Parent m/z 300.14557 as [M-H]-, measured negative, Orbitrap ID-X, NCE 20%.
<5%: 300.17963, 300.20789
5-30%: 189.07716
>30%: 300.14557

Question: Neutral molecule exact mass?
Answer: 301.1539
Question: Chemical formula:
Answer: C15H19N5O2
Question: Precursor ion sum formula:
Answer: C15H18N5O2-
Question: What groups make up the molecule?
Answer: amide; pyrazole; pyrimidine
Question: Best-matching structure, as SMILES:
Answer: Cc1cc(=O)nc(-n2ncc(C(=O)NC3CCCC3)c2C)[nH]1
